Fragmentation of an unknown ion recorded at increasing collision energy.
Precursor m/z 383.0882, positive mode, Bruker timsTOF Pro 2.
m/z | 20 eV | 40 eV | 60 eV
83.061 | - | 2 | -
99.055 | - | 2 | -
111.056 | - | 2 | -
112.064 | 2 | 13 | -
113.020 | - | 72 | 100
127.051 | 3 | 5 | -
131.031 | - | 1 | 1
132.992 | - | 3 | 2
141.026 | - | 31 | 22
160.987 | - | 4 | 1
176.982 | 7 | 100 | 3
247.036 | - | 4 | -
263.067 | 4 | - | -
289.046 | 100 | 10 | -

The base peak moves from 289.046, C11H11F2N2O3S+, at the lowest energy to 113.020, C6H3F2+, at the highest.
Adduct	[M+H]+
Formula	C17H16F2N2O4S
Smiles	O=C(Oc1ccccc1)N1CCN(S(=O)(=O)c2ccc(F)c(F)c2)CC1
Name	phenyl 4-(3,4-difluorobenzenesulfonyl)piperazine-1-carboxylate
